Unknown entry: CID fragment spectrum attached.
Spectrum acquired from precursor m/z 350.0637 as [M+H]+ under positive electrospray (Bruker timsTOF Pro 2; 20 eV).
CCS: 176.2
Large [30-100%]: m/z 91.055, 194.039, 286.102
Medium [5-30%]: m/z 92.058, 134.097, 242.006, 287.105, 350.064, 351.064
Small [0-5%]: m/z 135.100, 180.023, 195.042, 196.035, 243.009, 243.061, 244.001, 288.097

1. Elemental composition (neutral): C15H15N3O3S2
2. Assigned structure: CN(Cc1nc2ccsc2c(=O)[nH]1)S(=O)(=O)Cc1ccccc1
